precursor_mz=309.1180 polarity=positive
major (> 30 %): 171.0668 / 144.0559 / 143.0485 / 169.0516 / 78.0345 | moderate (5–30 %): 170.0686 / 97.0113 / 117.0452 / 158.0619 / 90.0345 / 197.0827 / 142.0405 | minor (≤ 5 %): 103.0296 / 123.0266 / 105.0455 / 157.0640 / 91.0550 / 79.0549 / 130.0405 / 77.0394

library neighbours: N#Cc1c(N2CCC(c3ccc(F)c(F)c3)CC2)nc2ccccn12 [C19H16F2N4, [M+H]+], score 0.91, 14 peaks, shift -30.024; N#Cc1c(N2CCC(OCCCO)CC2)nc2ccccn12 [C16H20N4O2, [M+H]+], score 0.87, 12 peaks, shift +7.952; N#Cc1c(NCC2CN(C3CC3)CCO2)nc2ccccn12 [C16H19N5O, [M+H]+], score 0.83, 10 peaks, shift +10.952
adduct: [M+H]+
neutral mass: 308.1096
candidate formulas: C6H19ClF2N8S (-0.9 ppm), C17H16N4S (+3.8 ppm), C9H20N6O2S2 (+5.9 ppm), C14H20N4S2 (-7.2 ppm), C14H22F2OS2 (+8.8 ppm); 42 CHNOPSFCl formulas within 10 ppm
formula: C17H16N4S
smiles: n12ccccc1nc(N1CCC(c3ccsc3)CC1)c2C#N
instrument: Bruker timsTOF Pro 2
collision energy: 60 eV
